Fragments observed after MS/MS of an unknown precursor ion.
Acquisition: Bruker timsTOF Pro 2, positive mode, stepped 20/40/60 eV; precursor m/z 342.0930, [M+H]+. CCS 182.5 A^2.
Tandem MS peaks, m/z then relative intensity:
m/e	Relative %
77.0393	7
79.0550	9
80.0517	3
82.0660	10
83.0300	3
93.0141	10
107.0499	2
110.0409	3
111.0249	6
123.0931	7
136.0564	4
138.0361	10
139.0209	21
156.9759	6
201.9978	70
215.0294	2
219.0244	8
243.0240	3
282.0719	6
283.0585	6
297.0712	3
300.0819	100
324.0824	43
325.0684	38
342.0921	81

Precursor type [M+H]+; M(neutral) = 342.0930 - 1.0073 = 341.0857 Da.
Of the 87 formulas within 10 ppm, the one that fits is C14H16FN3O4S (+3.4 ppm, RDBE 8).
Main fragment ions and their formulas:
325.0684 C14H14FN2O4S+, loss of ammonia (H3N)
324.0824 C14H15FN3O3S+, loss of water (H2O)
300.0819 C12H15FN3O3S+, loss of C2H2O
282.0719 C12H13FN3O2S+, loss of C2H4O2
219.0244 C7H8FN2O3S+, loss of C7H9NO
201.9978 C7H5FNO3S+, loss of C7H12N2O
156.9759 C6H2FO2S+, loss of C8H15N3O2
93.0141 C6H2F+, loss of C8H15N3O4S
82.0660 C5H8N+, loss of C9H9FN2O4S
Which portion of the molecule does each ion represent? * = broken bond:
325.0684 *S(=O)(=O)c1ccc(C(=O)N2C3CCC2CC(=O)NC3)cc1F
300.0819 *NCC1CCC(*)N1C(=O)c1ccc(S(N)(=O)=O)c(F)c1
219.0244 *N(*)C(=O)c1ccc(S(N)(=O)=O)c(F)c1
201.9978 *C(=O)c1ccc(S(N)(=O)=O)c(F)c1
Best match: O=S(N)(=O)c1ccc(C(=O)N2C3CCC2CC(=O)NC3)cc1F [C14H16FN3O4S]
